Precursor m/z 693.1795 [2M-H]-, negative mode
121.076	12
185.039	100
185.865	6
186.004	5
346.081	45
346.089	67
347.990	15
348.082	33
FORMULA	C16H17N3O4S
RDBE	10
NAME	1-[(3-cyclopropyl-1-methyl-1H-pyrazol-5-yl)sulfonyl]-2,3-dihydro-1H-indole-2-carboxylic acid
SMILES	Cn1nc(C2CC2)cc1S(=O)(=O)N1c2ccccc2CC1C(=O)O
INSTRUMENT	Bruker timsTOF Pro 2
COLLISION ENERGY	20/40/60 eV combined
CCS	251.0
